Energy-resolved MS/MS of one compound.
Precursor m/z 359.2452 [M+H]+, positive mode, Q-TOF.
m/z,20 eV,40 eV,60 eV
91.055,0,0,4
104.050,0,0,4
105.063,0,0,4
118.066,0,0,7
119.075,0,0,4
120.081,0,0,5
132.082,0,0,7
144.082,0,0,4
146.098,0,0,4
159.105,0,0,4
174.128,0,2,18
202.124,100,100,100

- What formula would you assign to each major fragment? 202.124 C13H16NO+; 174.128 C12H16N+
- Top-ranked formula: C20H30N4O2
- Known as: 1-{1-[4-(azepan-1-yl)benzoyl]piperidin-4-yl}-3-methylurea
- Predicted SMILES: CNC(=O)NC1CCN(C(=O)c2ccc(N3CCCCCC3)cc2)CC1
